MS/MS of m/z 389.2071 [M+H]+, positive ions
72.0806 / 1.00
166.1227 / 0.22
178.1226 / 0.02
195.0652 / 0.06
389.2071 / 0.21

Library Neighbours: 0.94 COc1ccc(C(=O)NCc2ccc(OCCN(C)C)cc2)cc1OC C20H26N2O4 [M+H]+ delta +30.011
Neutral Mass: 388.1998
Formula: C21H28N2O5
Fragments: 195.0652 C10H11O4+; 166.1227 C10H16NO+; 72.0806 C4H10N+
Class: Benzenoids > Benzene and substituted derivatives > Benzoic acids and derivatives
Smiles: N(C)(C)CCOc1ccc(CNC(=O)c2cc(OC)c(OC)c(OC)c2)cc1
Name: trimethobenzamide
Instrument: Orbitrap ID-X
Collision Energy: NCE 20%
